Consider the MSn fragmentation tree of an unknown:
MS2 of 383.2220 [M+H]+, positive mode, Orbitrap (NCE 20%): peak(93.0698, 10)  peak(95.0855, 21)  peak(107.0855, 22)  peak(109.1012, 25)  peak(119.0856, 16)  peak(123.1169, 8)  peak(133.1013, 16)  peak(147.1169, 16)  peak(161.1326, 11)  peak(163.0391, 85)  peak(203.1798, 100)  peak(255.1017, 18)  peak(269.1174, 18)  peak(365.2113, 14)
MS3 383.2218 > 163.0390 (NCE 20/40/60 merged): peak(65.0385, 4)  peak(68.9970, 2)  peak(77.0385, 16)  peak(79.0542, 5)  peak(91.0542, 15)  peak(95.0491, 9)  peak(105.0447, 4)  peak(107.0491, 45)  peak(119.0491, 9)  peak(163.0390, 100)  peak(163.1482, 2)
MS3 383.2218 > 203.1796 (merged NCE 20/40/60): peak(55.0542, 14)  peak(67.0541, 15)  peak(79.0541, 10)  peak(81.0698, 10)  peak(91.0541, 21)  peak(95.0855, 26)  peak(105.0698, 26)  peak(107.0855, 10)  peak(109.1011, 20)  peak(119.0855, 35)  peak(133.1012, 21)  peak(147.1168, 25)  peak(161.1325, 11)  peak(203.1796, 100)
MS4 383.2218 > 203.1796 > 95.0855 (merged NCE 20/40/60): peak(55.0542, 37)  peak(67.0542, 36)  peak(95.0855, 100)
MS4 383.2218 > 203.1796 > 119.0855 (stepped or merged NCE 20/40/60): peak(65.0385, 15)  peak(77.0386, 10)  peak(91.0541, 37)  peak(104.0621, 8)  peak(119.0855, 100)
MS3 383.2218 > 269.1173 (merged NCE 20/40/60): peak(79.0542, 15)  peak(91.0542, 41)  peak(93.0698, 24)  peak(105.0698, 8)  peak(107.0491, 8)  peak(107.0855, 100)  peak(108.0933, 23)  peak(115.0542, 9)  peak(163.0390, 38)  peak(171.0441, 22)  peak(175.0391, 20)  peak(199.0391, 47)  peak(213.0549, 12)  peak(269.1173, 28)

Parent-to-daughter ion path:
C24H31O4+ -(C15H24O)-> C9H7O3+
C24H31O4+ -(C9H8O4)-> C15H23+ -(C8H12)-> C7H11+
C24H31O4+ -(C9H8O4)-> C15H23+ -(C6H12)-> C9H11+
C24H31O4+ -(C7H14O)-> C17H17O3+
Neutral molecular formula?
C24H30O4
Structure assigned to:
(3'alpha,5'alpha,9'xi,10'beta)-O-(3-Hydroxy-7-drimen-11-yl)umbelliferone
What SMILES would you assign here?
CC1=CCC2C(C)(C)C(O)CCC2(C)C1COc1ccc2ccc(=O)oc2c1
